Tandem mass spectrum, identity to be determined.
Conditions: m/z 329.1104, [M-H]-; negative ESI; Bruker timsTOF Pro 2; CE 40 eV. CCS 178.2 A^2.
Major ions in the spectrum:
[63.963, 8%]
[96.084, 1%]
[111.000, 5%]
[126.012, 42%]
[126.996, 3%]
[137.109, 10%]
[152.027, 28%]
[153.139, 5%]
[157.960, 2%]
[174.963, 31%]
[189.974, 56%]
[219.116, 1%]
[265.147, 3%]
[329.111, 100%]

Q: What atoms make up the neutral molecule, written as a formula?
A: C15H23ClN2O2S
Q: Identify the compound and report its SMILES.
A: CC1(C)CC(NS(=O)(=O)c2ccc(Cl)cc2)CC(C)(C)N1
